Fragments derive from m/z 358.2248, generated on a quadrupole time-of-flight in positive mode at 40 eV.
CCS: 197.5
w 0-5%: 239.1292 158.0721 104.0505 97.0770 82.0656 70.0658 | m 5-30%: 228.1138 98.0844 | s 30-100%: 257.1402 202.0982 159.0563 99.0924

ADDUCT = [M+H]+
FORMULA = C19H27N5O2
SMILES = C1CN(C(=O)c2n[nH]c3ccc(C)cc23)CCN1CC(=O)N(CC)CC
